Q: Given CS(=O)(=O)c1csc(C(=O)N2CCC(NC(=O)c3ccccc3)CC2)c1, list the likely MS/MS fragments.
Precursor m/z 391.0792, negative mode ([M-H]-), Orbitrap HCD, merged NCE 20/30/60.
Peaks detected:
above 30% of base peak: 63.9619 [O2S-] 78.9854 [CH3O2S-] 160.9729 [C5H5O2S2-] 391.0795 [C18H19N2O4S2-]. 5-30%: 41.9981 [CNO-] 97.0112 113.0061 [C5H5OS-] 120.0449 [C7H6NO-] 287.0859 [C15H15N2O2S-] 311.0854 [C17H15N2O2S-]. below 5%: 56.9800 96.0034 137.0716 [C7H9N2O-] 146.0606 [C9H8NO-] 190.0326 [C10H8NOS-] 197.0274 229.0972 [C13H13N2O2-] 266.9858 270.0251 [C11H12NO3S2-] 286.9915.
